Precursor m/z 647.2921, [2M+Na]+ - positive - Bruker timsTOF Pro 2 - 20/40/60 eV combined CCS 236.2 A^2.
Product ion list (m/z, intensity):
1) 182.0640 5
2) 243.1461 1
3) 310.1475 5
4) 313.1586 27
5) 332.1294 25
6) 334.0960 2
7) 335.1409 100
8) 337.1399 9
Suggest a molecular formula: C15H24N2O3S. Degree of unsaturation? 5. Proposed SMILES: O=C(C1CC1C1CC1)N1CCCC(N2CCCS2(=O)=O)C1.
